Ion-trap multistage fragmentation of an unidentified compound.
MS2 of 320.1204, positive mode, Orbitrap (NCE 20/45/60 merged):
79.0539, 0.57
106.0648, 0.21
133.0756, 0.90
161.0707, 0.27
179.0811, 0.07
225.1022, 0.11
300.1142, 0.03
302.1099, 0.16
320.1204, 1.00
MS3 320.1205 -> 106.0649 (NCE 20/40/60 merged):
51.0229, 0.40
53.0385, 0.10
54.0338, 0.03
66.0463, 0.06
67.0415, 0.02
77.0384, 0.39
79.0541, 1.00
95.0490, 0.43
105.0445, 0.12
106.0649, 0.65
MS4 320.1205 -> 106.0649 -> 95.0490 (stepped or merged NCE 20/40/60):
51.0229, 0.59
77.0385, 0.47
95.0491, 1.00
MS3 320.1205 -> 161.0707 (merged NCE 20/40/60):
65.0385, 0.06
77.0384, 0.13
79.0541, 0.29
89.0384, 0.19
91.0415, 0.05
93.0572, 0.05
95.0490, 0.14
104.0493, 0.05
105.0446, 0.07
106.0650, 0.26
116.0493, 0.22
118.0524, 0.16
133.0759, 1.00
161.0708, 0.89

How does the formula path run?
C16H16F2N3O2+ -(C7H7F2NO)-> C9H9N2O+
Q: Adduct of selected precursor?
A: [M+H]+
Q: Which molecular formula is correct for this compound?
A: C16H15F2N3O2
Q: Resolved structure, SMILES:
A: O=C(Nc1cccc(OC(F)F)c1)c1ncnc2c1CCCC2
